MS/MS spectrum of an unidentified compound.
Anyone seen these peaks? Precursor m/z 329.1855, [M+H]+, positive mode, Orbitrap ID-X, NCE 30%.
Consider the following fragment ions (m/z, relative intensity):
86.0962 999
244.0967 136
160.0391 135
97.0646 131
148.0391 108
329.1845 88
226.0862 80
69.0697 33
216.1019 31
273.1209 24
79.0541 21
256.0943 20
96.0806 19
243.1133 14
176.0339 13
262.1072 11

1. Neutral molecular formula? C19H24N2O3
2. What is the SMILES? c12ccccc1C(=O)N(CCCCCC(=O)NC1CCCC1)C2=O
